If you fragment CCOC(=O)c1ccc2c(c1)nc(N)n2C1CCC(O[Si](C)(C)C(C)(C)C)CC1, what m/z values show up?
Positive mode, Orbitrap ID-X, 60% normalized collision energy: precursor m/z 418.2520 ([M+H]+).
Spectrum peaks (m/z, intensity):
53.0386	4
73.0467	30
79.0541	26
81.0698	100
91.0573	43
133.1043	5
134.0713	8
178.0612	75
206.0925	17
